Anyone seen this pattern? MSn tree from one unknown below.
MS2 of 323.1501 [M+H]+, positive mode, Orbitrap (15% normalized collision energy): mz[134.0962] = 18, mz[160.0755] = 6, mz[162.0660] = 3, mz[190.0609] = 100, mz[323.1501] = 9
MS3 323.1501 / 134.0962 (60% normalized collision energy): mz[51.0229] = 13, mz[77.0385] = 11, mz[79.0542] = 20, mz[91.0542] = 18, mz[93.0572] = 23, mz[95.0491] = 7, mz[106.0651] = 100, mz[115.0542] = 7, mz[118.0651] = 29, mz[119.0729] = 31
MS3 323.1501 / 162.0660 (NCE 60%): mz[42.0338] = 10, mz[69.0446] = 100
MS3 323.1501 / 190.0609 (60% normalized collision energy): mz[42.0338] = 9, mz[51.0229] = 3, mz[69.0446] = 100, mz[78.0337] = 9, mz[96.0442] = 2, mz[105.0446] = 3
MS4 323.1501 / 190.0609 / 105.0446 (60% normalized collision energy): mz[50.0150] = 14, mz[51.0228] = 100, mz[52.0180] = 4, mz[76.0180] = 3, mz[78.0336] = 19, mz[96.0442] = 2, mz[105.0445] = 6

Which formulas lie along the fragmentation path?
C18H19N4O2+, minus C9H7N3O2 gives C9H12N+
C18H19N4O2+, minus C10H11NO gives C8H8N3O+
C18H19N4O2+, minus C9H11N gives C9H8N3O2+, minus C3H3NO2 gives C6H5N2+
Formula: C18H18N4O2
Smiles: Cc1nc(Cn2cccc2C(=O)N2c3ccccc3CC2C)no1
Name: 2-METHYL-1-{1-[(5-METHYL-1,2,4-OXADIAZOL-3-YL)METHYL]-1H-PYRROLE-2-CARBONYL}-2,3-DIHYDRO-1H-INDOLE
